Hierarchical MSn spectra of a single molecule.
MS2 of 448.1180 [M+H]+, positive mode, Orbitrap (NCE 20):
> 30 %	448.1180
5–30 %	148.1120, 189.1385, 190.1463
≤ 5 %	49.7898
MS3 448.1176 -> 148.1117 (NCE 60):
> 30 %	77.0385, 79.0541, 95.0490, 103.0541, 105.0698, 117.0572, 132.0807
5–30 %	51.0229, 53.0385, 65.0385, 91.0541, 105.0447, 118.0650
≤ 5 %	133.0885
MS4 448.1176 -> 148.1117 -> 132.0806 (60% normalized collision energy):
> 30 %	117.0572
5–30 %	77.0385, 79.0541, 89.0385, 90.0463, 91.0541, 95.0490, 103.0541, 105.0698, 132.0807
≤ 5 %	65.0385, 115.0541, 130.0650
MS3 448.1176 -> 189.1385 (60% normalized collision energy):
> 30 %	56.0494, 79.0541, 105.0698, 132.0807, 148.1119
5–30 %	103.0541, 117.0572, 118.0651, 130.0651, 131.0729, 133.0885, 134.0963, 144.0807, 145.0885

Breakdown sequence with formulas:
C21H26N3O2S3+ -(C11H12N2O2S3)-> C10H14N+ -(CH4)-> C9H10N+
C21H26N3O2S3+ -(C9H9NO2S3)-> C12H17N2+
FORMULA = C21H25N3O2S3
SMILES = Cc1nc(-c2cc(S(=O)(=O)N3CCN(c4cccc(C)c4C)CC3)c(C)s2)cs1
NAME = 1-(2,3-DIMETHYLPHENYL)-4-{[2-METHYL-5-(2-METHYL-1,3-THIAZOL-4-YL)THIOPHEN-3-YL]SULFONYL}PIPERAZINE
